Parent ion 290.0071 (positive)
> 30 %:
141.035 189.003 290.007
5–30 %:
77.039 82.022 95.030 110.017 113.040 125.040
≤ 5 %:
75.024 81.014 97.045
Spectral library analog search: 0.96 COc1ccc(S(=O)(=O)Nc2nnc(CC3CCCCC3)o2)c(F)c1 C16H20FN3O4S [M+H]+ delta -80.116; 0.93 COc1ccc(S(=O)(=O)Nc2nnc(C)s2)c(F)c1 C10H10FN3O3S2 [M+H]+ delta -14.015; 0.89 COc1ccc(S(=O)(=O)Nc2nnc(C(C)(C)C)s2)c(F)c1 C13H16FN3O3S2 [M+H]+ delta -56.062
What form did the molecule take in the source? [M+H]+
Which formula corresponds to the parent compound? C9H8FN3O3S2
What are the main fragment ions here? 189.003 C7H6FO3S+, 125.040 C7H6FO+, 113.040 C6H6FO+, 95.030 C6H4F+, 82.022 C5H3F+
Identify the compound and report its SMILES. COc1ccc(S(=O)(=O)Nc2nncs2)c(F)c1
Which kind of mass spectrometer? Bruker timsTOF Pro 2
Collision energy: stepped 20/40/60 eV
